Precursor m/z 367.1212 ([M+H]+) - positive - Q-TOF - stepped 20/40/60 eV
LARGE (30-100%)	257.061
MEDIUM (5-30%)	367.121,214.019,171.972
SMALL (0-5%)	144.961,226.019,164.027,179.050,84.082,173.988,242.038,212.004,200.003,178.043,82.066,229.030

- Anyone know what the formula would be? C16H20Cl2N6
- 2D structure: Clc1ccc(N2CCCN(Cc3nnnn3C3CC3)CC2)cc1Cl
